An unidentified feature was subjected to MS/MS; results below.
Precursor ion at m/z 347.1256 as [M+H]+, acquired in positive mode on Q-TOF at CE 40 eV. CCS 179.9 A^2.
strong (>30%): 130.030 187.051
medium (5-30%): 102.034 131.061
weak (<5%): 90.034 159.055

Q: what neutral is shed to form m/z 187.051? C8H8N4
Determine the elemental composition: C18H14N6O2
Degrees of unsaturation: 15
Which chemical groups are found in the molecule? amide; benzene ring
What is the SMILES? Cc1noc(-c2ccccc2C(=O)Nc2cccc(-c3nnc[nH]3)c2)n1
